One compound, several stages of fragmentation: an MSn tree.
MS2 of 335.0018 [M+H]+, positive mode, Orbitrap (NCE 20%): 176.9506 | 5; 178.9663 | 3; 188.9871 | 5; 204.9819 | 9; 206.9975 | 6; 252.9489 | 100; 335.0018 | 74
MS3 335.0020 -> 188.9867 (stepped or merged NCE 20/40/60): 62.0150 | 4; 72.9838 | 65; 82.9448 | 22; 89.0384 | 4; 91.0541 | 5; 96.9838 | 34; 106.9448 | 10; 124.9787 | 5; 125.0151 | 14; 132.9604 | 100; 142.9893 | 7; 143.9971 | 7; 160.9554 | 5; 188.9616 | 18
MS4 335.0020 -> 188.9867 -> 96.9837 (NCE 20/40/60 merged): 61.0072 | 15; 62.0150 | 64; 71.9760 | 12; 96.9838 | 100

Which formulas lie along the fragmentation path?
C12H13Cl2N2O3S+ -(C4H6N2O2S)-> C8H7Cl2O+
formula	C12H12Cl2N2O3S
smiles	CCOc1cc(Cl)c(S(=O)(=O)n2ccnc2C)cc1Cl
